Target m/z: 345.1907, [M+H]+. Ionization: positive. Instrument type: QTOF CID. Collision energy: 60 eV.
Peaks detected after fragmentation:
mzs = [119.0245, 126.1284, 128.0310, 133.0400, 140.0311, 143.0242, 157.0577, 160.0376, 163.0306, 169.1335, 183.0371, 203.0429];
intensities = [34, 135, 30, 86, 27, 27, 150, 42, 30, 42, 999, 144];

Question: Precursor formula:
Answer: C16H24F3N4O+
Question: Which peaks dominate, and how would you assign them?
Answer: 203.0429 C8H6F3N2O+; 183.0371 C8H5F2N2O+; 157.0577 C7H7F2N2+; 133.0400 C7H5N2O+; 126.1284 C8H16N+
Question: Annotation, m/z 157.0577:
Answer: C7H7F2N2+
Question: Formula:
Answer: C16H23F3N4O
Question: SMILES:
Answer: N(C(=O)NCC1CCCCN(C)C1)c1cnc(C(F)(F)F)c(C)c1
